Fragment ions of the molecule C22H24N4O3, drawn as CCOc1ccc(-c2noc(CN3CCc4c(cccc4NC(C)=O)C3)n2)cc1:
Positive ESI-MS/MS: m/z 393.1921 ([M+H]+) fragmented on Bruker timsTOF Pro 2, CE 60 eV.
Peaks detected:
big peaks	132.0814 [C9H10N+]
mid-size peaks	115.0549 [C9H7+], 117.0578 [C8H7N+], 174.0924 [C11H12NO+], 203.1189 [C12H15N2O+]
small peaks	105.0703 [C8H9+], 130.0656 [C9H8N+], 131.0732 [C9H9N+], 133.0654 [C9H9O+]
